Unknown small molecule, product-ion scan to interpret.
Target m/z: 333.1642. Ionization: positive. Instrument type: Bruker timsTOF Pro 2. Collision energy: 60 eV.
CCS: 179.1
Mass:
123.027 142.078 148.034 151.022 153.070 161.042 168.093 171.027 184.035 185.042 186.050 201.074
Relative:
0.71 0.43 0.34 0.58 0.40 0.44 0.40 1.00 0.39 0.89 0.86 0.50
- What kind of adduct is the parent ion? [M+H]+
- PRECURSOR_FORMULA: C18H25N2O2S+
- Composition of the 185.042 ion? C12H9S+
- What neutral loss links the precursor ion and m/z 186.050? C6H15N2O2
- From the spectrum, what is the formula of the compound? C18H24N2O2S
- DBE: 8
- Structure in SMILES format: Cc1ccc(SC2CCCC2)c(C(=O)N2CCC(C(N)=O)C2)c1
